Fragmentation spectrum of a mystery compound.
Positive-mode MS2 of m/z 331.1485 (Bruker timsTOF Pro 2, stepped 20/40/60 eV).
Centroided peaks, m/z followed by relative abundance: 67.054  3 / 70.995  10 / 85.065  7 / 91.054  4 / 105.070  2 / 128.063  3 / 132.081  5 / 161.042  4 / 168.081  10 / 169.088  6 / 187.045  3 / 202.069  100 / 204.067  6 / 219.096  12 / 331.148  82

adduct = [M+H]+
neutral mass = 330.1402
fragments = 219.096 C12H15N2S+; 202.069 C12H12NS+; 91.054 C7H7+; 85.065 C5H9O+; 67.054 C5H7+
formula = C18H22N2O2S
groups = amide, benzene ring, thiazole
smiles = C1CC(C(=O)NCc2csc(CCc3ccccc3)n2)CCO1
name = N-{[2-(2-phenylethyl)-1,3-thiazol-4-yl]methyl}oxane-4-carboxamide
